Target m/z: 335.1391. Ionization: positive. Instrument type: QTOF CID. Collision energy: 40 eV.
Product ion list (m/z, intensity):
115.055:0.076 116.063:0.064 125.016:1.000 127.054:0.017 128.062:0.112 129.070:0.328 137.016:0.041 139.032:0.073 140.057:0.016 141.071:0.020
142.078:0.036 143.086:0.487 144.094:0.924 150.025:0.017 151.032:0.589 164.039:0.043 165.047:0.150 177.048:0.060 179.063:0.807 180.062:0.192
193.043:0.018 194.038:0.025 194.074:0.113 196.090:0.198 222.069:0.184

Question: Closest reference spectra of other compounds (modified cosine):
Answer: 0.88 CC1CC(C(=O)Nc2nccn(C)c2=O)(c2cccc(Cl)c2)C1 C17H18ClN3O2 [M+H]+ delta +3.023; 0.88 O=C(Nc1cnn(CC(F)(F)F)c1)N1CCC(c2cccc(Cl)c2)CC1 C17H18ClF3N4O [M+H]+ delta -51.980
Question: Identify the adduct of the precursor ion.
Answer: [M+H]+
Question: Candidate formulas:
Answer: C15H19ClN6O (+2.8 ppm), C11H24ClFN2O6 (+3.4 ppm), C13H23FN4OS2 (+6.3 ppm), C14H20F2N2O5 (-6.6 ppm); 65 CHNOPSFCl formulas within 10 ppm
Question: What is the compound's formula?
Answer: C15H19ClN6O
Question: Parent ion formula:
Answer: C15H20ClN6O+
Question: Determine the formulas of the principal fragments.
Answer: 179.063 C11H12Cl+; 144.094 C11H12+; 125.016 C7H6Cl+
Question: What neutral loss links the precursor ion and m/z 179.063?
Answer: C4H8N6O
Question: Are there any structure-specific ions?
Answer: 125.016 = chlorobenzyl
Question: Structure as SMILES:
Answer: Cn1nnc(CNC(=O)N2CCC(c3cccc(Cl)c3)CC2)n1
